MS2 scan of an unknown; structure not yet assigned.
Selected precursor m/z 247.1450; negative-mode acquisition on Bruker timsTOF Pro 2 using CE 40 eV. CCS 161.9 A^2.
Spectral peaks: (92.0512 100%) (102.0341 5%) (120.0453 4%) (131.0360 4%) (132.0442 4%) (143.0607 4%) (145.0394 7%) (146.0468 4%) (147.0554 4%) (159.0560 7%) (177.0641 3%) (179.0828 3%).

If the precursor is [M-H]-, then M = 247.1450 + 1.0073 = 248.1523 Da.
Got 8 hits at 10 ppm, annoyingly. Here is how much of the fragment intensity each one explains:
C14H20N2O2 -0.8 ppm, 100%
C7H20N8S -3.6 ppm, 76%
C7H17FN8O +5.4 ppm, 92%
C11H21FN2O3 -5.4 ppm, 76%
C12H19F3N2 +9.0 ppm, 69%
Fragment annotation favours C14H20N2O2, with a -0.8 ppm error and RDBE of 6.
Fragment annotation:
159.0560 C9H7N2O-, loss of C5H12O
147.0554 C8H7N2O-, loss of C6H12O
145.0394 C8H5N2O-, loss of C6H14O
143.0607 C9H7N2-, loss of C5H12O2
132.0442 C8H6NO-, loss of C6H13NO
131.0360 C8H5NO-, loss of C6H14NO
120.0453 C7H6NO-, loss of C7H13NO
102.0341 C7H4N-, loss of C7H15NO2
92.0512 C6H6N-, loss of C8H13NO2
Annotated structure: N-(2-hydroxyethyl)-2-[(pent-4-en-1-yl)amino]benzamide (C14H20N2O2), c1(C(=O)NCCO)ccccc1NCCCC=C
